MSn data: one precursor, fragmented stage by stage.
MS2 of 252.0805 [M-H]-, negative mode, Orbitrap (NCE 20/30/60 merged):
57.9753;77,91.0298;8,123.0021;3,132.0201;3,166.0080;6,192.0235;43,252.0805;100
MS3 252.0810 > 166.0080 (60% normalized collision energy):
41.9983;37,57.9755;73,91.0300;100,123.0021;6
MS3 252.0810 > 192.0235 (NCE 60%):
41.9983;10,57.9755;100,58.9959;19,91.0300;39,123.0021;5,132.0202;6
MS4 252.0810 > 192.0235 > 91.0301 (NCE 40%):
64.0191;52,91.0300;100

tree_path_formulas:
C11H14N3O2S- -(C5H10O)-> C6H4N3OS-
C11H14N3O2S- -(C3H8O)-> C8H6N3OS-
Provide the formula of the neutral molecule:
C11H15N3O2S
Translate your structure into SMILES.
C(Cn1c(=S)[nH]c(=O)c2[nH]ccc21)OC(C)C
Proper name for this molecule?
Verdiperstat
